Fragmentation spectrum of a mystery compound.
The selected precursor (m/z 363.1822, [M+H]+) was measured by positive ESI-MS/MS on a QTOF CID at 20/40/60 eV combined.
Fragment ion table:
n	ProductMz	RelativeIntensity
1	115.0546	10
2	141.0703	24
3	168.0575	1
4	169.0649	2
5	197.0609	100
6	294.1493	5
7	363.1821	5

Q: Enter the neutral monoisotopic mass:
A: 362.1743
Q: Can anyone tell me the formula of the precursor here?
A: C21H23N4O2+
Q: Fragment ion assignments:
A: 294.1493 C19H20NO2+; 197.0609 C13H9O2+; 141.0703 C11H9+
Q: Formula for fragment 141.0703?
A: C11H9+
Q: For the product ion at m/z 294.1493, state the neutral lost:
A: C2H3N3
Q: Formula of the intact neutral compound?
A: C21H22N4O2
Q: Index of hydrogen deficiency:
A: 13
Q: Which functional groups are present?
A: amide; benzene ring; piperidine
Q: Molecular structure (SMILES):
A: O=C(c1ccc(Oc2ccccc2)cc1)N1CCCC(Cn2ccnn2)C1
